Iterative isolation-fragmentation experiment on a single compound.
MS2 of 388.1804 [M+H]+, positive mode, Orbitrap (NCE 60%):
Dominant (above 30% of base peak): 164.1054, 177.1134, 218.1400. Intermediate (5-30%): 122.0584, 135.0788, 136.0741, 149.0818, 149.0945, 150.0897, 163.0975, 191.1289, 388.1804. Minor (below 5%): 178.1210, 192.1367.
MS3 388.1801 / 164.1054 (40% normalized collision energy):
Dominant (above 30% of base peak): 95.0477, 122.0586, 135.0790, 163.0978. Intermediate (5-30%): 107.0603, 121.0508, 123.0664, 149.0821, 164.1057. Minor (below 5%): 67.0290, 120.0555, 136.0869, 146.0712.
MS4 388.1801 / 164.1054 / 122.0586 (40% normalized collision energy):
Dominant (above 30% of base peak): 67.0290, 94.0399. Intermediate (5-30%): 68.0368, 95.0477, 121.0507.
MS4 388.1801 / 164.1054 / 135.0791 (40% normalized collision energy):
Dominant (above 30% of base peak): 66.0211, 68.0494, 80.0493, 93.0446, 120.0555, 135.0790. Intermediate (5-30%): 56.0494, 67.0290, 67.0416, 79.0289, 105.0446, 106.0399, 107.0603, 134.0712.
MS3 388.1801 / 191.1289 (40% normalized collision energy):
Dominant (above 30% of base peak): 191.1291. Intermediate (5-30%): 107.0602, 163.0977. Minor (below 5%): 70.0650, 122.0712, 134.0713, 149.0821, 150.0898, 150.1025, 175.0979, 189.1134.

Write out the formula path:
C19H26N5O2S+, minus C11H14NO2S gives C8H12N4+, minus C3H6 gives C5H6N4+
C19H26N5O2S+, minus C11H14NO2S gives C8H12N4+, minus CH3N gives C7H9N3+
C19H26N5O2S+, minus C9H11NO2S gives C10H15N4+
Q: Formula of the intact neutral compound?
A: C19H25N5O2S
Q: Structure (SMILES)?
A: Cc1ccc(S(=O)(=O)N2CCN(C3=CC4=NC(C)CN4C=N3)CC2)cc1C
Q: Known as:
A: 1-(3,4-DIMETHYLBENZENESULFONYL)-4-{2-METHYL-2H,3H-IMIDAZO[1,2-C]PYRIMIDIN-7-YL}PIPERAZINE
